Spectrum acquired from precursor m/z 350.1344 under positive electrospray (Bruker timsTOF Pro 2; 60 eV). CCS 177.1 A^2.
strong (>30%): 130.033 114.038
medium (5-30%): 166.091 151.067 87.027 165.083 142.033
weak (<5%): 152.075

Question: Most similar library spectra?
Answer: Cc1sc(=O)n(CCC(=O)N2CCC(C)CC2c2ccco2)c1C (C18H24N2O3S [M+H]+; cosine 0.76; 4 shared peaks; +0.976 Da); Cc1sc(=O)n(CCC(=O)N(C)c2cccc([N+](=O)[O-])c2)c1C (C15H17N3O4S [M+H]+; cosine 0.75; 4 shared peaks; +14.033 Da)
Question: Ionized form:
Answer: [M+H]+
Question: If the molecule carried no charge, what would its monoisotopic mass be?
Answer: 349.1260
Question: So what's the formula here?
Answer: C17H20FN3O2S
Question: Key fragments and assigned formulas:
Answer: 165.083 C9H10FN2+, 151.067 C8H8FN2+, 142.033 C6H8NOS+, 130.033 C5H8NOS+
Question: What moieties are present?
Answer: amide; aniline nitrogen; benzene ring; thiazole; aryl fluoride
Question: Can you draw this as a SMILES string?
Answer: N1(C(=O)CCn2c(C)c(C)sc2=O)CCN(C)c2cc(F)ccc21
